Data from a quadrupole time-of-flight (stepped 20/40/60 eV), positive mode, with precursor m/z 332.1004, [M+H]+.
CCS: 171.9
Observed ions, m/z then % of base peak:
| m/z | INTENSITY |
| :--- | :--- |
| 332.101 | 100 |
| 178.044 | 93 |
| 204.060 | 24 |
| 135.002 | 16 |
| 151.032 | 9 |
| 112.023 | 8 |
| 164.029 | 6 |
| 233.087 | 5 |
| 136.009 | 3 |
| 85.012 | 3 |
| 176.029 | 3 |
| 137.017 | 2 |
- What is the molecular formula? C15H17N5S2
- Can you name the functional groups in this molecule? tertiary amine, aniline nitrogen, piperazine, thiophene, thiazole, pyrimidine
- Assigned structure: c1nc(N2CCN(CCc3cncs3)CC2)c2ccsc2n1
